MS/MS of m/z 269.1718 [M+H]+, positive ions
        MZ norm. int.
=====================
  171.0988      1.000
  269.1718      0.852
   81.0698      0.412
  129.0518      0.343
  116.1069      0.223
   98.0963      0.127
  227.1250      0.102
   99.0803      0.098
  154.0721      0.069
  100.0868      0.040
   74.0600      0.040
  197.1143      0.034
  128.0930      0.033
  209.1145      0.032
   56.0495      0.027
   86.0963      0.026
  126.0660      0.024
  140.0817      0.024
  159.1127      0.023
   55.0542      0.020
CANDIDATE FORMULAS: C11H20N6O2 (-0.9 ppm), C13H23F3O2 (-1.8 ppm), C16H22F2O (+2.4 ppm); 4 CHNOPSFCl formulas within 5 ppm
FORMULA: C11H20N6O2
SMILES: CCC1OCCC1NC(=O)Nc1nnn(C(C)C)n1
INSTRUMENT: Orbitrap ID-X
COLLISION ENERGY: NCE 20%
